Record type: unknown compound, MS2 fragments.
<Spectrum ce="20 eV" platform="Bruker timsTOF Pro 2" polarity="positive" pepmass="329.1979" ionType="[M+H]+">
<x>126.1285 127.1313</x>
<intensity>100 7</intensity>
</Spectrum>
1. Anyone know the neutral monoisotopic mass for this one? 328.1899
2. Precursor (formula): C18H25N4O2+
3. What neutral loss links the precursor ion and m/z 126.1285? C10H9N3O2
4. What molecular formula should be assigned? C18H24N4O2
5. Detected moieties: amide; tertiary amine; benzene ring; pyrrolidine
6. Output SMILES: CC(=O)Nc1ccc(-c2noc(C(C)N3C(C)CCC3C)n2)cc1
